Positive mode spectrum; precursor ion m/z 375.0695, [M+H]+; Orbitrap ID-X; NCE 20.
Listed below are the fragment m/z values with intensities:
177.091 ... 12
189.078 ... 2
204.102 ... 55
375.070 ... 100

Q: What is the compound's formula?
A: C18H19BrN2O2
Q: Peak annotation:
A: 204.102 C12H14NO2+; 177.091 C11H13O2+
Q: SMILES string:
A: COc1cc2c(cc1OC)C(c1ccc(Br)cc1)=NNC(C)C2
